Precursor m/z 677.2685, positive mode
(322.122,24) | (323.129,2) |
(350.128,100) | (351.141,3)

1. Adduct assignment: [2M+Na]+
2. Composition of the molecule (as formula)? C18H18FN3O2
3. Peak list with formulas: 322.122 C18H18FNNaO2+
4. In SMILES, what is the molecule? c1cc2oc(C(C)NC(=O)CCC3(CCC#C)N=N3)cc2cc1F
5. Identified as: 3-[3-(but-3-yn-1-yl)-3H-diazirin-3-yl]-N-[1-(5-fluoro-1-benzofuran-2-yl)ethyl]propanamide
6. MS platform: Bruker timsTOF Pro 2
7. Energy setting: 20 eV
8. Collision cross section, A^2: 246.5
